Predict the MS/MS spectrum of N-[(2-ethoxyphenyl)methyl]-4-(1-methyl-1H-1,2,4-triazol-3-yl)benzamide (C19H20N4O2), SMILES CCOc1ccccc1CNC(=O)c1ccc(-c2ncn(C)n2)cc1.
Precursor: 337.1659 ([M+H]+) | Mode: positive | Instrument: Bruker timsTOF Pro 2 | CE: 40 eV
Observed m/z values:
msms:
- {mz: 91.0547, intensity: 100, label: "C7H7+"}
- {mz: 107.0495, intensity: 24, label: "C7H7O+"}
- {mz: 107.0861, intensity: 21, label: "C8H11+"}
- {mz: 115.0548, intensity: 5, label: "C9H7+"}
- {mz: 117.0706, intensity: 7, label: "C9H9+"}
- {mz: 135.0810, intensity: 60, label: "C9H11O+"}
- {mz: 158.0718, intensity: 30, label: "C9H8N3+"}
- {mz: 186.0670, intensity: 61, label: "C10H8N3O+"}
